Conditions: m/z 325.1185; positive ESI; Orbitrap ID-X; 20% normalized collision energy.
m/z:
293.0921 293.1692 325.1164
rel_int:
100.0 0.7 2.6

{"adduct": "[M+H]+", "neutral_mass": "324.1110", "formula": "C18H16N2O4", "rdbe": "12", "smiles": "COC(=O)c1ncn(-c2ccc(OC)cc2)c1-c1ccccc1O"}
